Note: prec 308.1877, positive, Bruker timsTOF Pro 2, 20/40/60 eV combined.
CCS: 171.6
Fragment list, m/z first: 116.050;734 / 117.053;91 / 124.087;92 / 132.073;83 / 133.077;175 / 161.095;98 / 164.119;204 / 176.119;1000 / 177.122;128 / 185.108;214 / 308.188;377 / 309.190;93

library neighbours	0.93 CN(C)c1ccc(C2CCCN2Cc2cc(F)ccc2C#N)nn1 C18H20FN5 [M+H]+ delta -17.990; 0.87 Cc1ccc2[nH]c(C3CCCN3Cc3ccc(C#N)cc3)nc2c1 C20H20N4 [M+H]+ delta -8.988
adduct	[M+H]+
candidate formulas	C18H21N5 (+2.4 ppm), C14H29NO4S (-4.3 ppm), C17H25NO4 (+6.7 ppm), C14H27ClFN3O (-7.3 ppm); 16 CHNOPSFCl formulas within 10 ppm
formula	C18H21N5
fragments	185.108 C12H13N2+; 176.119 C10H14N3+; 164.119 C9H14N3+; 161.095 C9H11N3+; 133.077 C8H9N2+; 124.087 C6H10N3+; 116.050 C8H6N+
smiles	CN(C)c1ccc(C2CCCN2Cc2ccccc2C#N)nn1
name	2-({2-[6-(dimethylamino)pyridazin-3-yl]pyrrolidin-1-yl}methyl)benzonitrile
